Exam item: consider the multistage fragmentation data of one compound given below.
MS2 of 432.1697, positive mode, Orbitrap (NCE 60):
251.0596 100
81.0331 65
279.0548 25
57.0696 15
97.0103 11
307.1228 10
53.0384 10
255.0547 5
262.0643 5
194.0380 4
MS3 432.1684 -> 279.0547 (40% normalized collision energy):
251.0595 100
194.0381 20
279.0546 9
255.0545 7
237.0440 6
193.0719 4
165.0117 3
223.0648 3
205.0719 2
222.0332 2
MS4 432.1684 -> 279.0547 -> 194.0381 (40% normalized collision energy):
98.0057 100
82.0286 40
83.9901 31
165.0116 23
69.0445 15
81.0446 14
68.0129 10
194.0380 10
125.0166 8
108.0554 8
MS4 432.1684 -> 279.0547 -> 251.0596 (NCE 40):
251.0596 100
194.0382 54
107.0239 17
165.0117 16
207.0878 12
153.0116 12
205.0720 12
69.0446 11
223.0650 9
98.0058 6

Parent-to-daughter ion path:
C20H26N5O4S+ -(C9H15NO)-> C11H11N4O3S+ -(CO)-> C10H11N4O2S+
- Identify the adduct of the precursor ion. [M+H]+
- Which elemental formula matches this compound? C20H25N5O4S
- Which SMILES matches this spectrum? n1c(CC(C)(C)C)nc2c(c1SCC(=O)NCc1ccco1)c(=O)n(C)c(=O)n2C
